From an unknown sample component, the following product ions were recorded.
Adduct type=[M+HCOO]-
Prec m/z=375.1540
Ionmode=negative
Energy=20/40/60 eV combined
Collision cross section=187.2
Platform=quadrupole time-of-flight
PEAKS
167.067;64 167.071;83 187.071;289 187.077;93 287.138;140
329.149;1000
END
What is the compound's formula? C16H21F3N2O2
Record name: N-{2-methyl-2-[3-(trifluoromethyl)phenyl]propyl}-2-(N-methylacetamido)acetamide
Q: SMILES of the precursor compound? CC(=O)N(C)CC(=O)NCC(C)(C)c1cccc(C(F)(F)F)c1
